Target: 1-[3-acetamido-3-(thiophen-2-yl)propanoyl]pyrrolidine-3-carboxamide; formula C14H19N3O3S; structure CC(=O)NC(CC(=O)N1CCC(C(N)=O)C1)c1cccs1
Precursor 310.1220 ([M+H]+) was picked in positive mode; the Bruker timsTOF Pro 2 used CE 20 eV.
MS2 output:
109.0107 35 C6H5S+
113.0711 30 C5H9N2O+
115.0871 487 C5H11N2O+
124.0397 30 C6H6NO2+
137.0061 761 C7H5OS+
141.0664 190 C6H9N2O2+
154.0319 20 C7H8NOS+
251.0858 999 C12H15N2O2S+
Ion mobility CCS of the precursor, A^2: 255.2
